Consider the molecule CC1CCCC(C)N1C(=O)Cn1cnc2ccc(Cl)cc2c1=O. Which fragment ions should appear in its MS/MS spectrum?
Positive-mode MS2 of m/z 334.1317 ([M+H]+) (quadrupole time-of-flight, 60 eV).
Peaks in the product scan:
{"mz_values": [67.054, 69.070, 70.065, 82.065, 83.072, 84.081, 93.071, 95.086, 98.096, 110.097, 111.000, 112.113, 126.129, 138.012, 163.006, 165.022, 166.006, 167.014, 181.015],
 "intensity_values": [96, 81, 372, 36, 37, 111, 39, 225, 69, 36, 49, 999, 279, 42, 43, 79, 297, 50, 44],
 "ann": ["C5H7+", "C5H9+", "C4H8N+", "C5H8N+", "C5H9N+", "C5H10N+", "C7H9+", "C7H11+", "C6H12N+", "C7H12N+", "", "C7H14N+", "C8H16N+", "", "C8H4ClN2+", "C8H6ClN2+", "", "", "C8H6ClN2O+"]}
CCS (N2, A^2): 181.4
